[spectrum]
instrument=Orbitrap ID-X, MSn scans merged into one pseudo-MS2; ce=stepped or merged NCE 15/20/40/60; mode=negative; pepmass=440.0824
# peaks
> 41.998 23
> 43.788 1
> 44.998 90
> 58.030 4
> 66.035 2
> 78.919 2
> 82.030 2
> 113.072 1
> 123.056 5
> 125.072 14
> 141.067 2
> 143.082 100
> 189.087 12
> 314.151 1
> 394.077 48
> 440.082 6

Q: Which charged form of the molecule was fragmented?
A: [M+HCOO]-
Q: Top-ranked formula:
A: C17H22BrN3O3
Q: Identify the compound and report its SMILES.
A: NC(=O)CC1CN(C(=O)NCC2(c3cccc(Br)c3)CC2)CC1O
